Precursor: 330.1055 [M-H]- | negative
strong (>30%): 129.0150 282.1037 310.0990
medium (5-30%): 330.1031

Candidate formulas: C9H19F2N5O4S (+0.6 ppm), C17H15F2N3O2 (-1.4 ppm), C12H21N5O2S2 (-2.7 ppm), C13H24Cl2FNO3 (+3.2 ppm), C12H13N9O3 (-4.1 ppm); 33 CHNOPSFCl formulas within 5 ppm. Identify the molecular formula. C17H15F2N3O2. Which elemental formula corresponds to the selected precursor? C17H14F2N3O2-. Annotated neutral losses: FH (hydrogen fluoride) to 310.0990. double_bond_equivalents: 11. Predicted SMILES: CCn1c(NC(=O)COc2ccc(F)cc2F)nc2ccccc21. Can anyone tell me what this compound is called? 2-(2,4-difluorophenoxy)-N-(1-ethyl-1H-benzimidazol-2-yl)acetamide. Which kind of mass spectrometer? Orbitrap ID-X. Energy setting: NCE 20%.
